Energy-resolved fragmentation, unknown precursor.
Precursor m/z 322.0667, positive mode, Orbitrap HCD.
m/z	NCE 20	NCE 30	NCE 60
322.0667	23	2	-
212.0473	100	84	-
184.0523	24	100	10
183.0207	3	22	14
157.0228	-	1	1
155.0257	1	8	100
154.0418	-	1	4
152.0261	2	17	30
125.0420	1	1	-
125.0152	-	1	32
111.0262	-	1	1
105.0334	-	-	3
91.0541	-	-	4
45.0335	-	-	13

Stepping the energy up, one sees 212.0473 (C10H11ClNO2+) lose its lead to 155.0257 (C8H8ClO+).
So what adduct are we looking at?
[M+H]+
Assigned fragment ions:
212.0473 C10H11ClNO2+, 184.0523 C9H11ClNO+, 183.0207 C9H8ClO2+, 155.0257 C8H8ClO+, 152.0261 C8H7ClN+, 125.0152 C7H6Cl+, 45.0335 C2H5O+
Which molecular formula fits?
C16H16ClNO2S
Chemical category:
Organic acids and derivatives > Carboxylic acids and derivatives > Amino acids, peptides, and analogues
Top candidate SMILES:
COC(=O)C(c1ccccc1Cl)N1CCc2ccsc2C1
